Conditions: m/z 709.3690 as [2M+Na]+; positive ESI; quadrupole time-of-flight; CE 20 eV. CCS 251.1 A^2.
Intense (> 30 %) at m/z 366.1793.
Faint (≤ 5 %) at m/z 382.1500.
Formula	C19H25N3O3
Fragments	366.1793 C19H25N3NaO3+
